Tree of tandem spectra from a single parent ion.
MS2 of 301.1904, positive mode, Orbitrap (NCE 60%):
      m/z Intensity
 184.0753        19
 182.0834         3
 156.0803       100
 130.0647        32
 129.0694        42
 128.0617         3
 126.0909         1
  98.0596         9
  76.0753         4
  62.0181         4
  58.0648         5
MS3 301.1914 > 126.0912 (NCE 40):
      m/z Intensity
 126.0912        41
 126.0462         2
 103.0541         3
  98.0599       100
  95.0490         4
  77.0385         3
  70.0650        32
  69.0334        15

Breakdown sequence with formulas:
C18H25N2O2+ -(C11H13NO)-> C7H12NO+
1. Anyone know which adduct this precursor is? [M+H]+
2. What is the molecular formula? C18H24N2O2
3. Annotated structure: CC(C)OCCCN1C(=O)CCC1c1c[nH]c2ccccc12
